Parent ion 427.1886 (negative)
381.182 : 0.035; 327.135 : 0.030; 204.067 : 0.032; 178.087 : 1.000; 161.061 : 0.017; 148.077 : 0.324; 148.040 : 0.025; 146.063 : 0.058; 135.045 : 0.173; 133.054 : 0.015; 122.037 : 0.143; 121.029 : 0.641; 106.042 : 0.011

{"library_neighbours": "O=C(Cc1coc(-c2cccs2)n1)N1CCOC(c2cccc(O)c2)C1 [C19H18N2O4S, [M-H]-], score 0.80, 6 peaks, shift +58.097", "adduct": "[M+HCOO]-", "neutral_mass": "382.1893", "formula": "C22H26N2O4", "precursor_ion": "C23H27N2O6-", "rdbe": "11", "smiles": "C1COC(c2cccc(O)c2)CN1C(=O)NCc1ccccc1OC1CCC1", "instrument": "Bruker timsTOF Pro 2", "collision_energy": "40 eV", "ccs": "200.6"}
